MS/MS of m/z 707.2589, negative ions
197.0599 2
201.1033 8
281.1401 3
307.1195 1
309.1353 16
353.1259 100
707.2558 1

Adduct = [2M-H]-
Neutral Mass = 354.1328
Formula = C18H18N4O4
Precursor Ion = C36H35N8O8-
Smiles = O=C(Nc1cccc(C(=O)N2CCCCC2C(=O)O)c1)c1cnccn1
Instrument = Bruker timsTOF Pro 2
Collision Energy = 20/40/60 eV combined
Ccs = 249.0
